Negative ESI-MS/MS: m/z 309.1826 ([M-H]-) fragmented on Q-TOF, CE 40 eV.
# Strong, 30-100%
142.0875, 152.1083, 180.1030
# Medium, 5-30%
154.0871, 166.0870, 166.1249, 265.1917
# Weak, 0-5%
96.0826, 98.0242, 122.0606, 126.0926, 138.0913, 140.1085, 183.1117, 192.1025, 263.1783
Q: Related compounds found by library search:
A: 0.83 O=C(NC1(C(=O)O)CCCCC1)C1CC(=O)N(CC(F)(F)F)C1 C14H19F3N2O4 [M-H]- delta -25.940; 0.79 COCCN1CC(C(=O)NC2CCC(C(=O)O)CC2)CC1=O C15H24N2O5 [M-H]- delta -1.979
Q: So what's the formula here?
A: C16H26N2O4
Q: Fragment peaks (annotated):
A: 180.1030 C10H14NO2-; 152.1083 C9H14NO-; 142.0875 C7H12NO2-
Q: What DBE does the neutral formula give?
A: 5
Q: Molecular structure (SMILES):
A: CC(C)CN1CC(C(=O)NC2(C(=O)O)CCCCC2)CC1=O
